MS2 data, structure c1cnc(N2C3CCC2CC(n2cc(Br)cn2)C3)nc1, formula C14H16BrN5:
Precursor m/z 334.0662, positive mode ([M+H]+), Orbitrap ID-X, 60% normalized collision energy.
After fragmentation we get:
**above 30% of base peak** 67.0538 [C5H7+],93.0695 [C7H9+],96.0552 [C4H6N3+],188.1179 [C11H14N3+]
**5-30%** 91.0538 [C7H7+],95.0487,108.0552 [C5H6N3+],134.0709 [C7H8N3+],146.0709 [C8H8N3+],160.0865 [C9H10N3+]
**below 5%** 65.0382 [C5H5+],97.0392,105.0443 [C6H5N2+],120.0552 [C6H6N3+],133.0631 [C7H7N3+],147.0787 [C8H9N3+]
